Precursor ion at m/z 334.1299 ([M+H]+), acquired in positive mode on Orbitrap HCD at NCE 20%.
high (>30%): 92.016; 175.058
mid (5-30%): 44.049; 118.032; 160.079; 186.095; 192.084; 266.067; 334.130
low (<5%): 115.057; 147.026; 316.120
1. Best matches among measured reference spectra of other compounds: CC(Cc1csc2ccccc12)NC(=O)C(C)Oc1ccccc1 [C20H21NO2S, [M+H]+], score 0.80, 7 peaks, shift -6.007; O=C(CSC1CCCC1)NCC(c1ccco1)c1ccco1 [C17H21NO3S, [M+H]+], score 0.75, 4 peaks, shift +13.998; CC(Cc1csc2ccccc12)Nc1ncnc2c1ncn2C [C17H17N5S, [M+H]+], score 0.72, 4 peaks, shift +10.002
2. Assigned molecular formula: C18H23NOS2
3. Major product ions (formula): 266.067 C13H16NOS2+, 192.084 C11H14NS+, 186.095 C9H16NOS+, 175.058 C11H11S+, 160.079 C7H14NOS+, 118.032 C4H8NOS+, 92.016 C2H6NOS+, 44.049 C2H6N+
4. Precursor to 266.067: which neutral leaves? C5H8
5. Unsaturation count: 8
6. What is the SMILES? CC(Cc1csc2ccccc12)NC(=O)CSC1CCCC1
